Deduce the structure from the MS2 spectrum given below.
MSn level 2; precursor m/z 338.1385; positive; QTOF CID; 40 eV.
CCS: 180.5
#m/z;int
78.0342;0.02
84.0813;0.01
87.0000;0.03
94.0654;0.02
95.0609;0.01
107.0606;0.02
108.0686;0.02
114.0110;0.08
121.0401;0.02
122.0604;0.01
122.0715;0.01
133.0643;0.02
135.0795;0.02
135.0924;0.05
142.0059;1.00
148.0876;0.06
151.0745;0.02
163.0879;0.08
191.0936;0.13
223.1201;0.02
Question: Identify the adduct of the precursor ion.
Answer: [M+H]+
Question: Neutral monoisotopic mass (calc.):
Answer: 337.1306
Question: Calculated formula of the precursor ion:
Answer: C15H21ClN5O2+
Question: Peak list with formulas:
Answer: 191.0936 C9H11N4O+, 142.0059 C6H5ClNO+, 114.0110 C5H5ClN+
Question: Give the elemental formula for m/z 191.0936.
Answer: C9H11N4O+
Question: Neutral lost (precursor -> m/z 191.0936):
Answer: C6H10ClNO
Question: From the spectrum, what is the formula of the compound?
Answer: C15H20ClN5O2
Question: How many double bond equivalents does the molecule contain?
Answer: 8
Question: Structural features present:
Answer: amide; methoxy; piperidine; aryl chloride
Question: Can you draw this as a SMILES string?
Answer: c1(Cl)cc(C(=O)N2CCCCC2c2nc(COC)n[nH]2)n(C)c1
